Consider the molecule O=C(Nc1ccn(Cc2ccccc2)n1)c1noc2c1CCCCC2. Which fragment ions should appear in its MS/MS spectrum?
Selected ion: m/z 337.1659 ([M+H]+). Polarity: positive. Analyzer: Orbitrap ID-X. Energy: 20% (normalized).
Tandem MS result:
**tall** 91.0538; 337.1659
**medium** 319.1552
**short** 200.0815
